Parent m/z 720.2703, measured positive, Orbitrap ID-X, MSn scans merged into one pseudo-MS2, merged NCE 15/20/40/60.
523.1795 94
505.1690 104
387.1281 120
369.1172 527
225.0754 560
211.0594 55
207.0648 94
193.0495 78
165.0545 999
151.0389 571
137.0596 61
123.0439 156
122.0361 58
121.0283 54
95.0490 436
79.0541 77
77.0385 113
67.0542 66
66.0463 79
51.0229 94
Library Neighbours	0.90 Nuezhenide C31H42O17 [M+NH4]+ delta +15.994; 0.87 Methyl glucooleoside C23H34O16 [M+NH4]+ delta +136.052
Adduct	[M+NH4]+
Formula	C31H42O18
Diagnostic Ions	77.0385 = phenyl
Name	Neonuezhenide
Smiles	CC=C1C(OC2OC(CO)C(O)C(O)C2O)OC=C(C(=O)OC)C1CC(=O)OCC1OC(OCCc2ccc(O)c(O)c2)C(O)C(O)C1O
Main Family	Oleaceae
